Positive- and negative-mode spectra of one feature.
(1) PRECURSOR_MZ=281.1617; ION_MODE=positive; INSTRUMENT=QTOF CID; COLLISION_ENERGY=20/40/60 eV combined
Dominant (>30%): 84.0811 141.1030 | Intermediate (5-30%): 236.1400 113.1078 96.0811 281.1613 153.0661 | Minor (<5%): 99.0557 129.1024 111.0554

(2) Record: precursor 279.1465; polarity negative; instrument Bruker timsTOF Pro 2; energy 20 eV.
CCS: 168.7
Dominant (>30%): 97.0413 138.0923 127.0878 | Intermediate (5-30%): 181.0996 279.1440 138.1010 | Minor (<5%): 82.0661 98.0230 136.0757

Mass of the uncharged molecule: 280.1544 from 281.1617 as [M+H]+; 280.1538 from 279.1465 as [M-H]-.
formula	C13H20N4O3
fragments	from the [M-H]- precursor, 181.0996 C9H13N2O2-; 138.0923 C8H12NO-; 127.0878 C6H11N2O-; 97.0413 C4H5N2O-; 82.0661 C5H8N-
smiles	n1oc(C)cc1NC(=O)CCN1CCCCC1C(N)=O
